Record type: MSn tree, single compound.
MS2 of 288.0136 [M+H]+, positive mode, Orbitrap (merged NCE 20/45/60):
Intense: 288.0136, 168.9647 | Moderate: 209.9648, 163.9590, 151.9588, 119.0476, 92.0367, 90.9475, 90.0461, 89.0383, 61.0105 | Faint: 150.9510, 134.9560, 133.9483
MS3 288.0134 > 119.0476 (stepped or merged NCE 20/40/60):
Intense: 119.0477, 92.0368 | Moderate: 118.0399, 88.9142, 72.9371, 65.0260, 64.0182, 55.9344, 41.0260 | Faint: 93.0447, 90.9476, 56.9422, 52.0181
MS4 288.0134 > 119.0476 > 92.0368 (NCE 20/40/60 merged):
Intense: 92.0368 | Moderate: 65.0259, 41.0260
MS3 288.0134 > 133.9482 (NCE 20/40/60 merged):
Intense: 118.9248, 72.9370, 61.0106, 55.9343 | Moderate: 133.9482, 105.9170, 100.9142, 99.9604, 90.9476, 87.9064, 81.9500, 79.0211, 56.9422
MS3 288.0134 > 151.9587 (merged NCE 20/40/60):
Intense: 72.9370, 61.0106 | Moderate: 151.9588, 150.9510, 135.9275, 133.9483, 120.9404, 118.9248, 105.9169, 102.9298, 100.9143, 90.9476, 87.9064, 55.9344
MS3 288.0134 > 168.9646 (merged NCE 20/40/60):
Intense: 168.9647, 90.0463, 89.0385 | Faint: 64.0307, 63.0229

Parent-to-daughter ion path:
C13H11BrN3+ -(C7H6Br)-> C6H5N3+ -(CHN)-> C5H4N2+
C13H11BrN3+ -(C6H5N3)-> C7H6Br+
formula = C13H10BrN3
smiles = N#Cc1ccc(NCc2cccc(Br)c2)cn1
